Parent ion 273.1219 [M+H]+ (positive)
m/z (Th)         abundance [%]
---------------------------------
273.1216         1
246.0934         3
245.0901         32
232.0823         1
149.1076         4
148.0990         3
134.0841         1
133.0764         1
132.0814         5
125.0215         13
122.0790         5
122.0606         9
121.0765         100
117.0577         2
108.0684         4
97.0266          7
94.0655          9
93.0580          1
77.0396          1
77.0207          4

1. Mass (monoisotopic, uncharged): 272.1136
2. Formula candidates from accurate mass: C10H16F4N2O2 (-0.6 ppm), C11H20F3O2P (-2.5 ppm), C13H15F3N2O (+3.6 ppm), C8H22ClN4O2P (-8.3 ppm); 28 CHNOPSFCl formulas within 10 ppm
3. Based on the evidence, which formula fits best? C13H15F3N2O
4. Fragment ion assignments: 245.0901 C11H12F3N2O+, 125.0215 C4H4F3O+, 121.0765 C7H9N2+, 97.0266 C3H4F3+, 77.0207 C3H3F2+
5. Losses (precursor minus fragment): C2H4 (ethylene) to 245.0901
6. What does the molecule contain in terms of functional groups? amide; aniline nitrogen; benzene ring; trifluoromethyl
7. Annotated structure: O=C(CCC(F)(F)F)Nc1ccc2c(c1)CCCN2
8. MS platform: Bruker timsTOF Pro 2
9. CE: 40 eV
10. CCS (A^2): 168.9
